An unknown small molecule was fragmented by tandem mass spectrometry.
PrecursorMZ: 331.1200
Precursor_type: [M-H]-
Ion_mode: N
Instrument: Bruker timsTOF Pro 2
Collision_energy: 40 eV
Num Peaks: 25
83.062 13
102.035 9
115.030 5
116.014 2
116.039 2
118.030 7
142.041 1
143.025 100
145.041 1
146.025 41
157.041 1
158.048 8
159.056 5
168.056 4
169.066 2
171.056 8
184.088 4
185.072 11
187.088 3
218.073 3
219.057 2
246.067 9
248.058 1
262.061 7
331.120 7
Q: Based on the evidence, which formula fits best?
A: C19H16N4O2
Q: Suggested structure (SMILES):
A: CC(C)c1noc(-c2ccccc2C(=O)Nc2ccc(C#N)cc2)n1
